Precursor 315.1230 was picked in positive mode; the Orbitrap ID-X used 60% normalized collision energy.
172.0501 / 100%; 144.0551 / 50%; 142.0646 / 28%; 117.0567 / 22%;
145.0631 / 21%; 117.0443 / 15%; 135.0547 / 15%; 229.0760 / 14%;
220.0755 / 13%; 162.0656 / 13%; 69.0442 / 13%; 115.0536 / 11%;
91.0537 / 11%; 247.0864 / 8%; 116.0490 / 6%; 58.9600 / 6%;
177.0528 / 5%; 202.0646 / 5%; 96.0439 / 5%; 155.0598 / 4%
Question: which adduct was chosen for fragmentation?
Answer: [M+H]+
Question: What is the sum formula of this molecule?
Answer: C19H14N4O
Question: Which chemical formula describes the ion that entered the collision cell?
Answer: C19H15N4O+
Question: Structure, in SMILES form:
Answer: c1nc(-n2cccn2)ccc1C(=O)Nc1ccc2ccccc2c1
Question: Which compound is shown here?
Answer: N-(2-naphthyl)-6-(1H-pyrazol-1-yl)nicotinamide
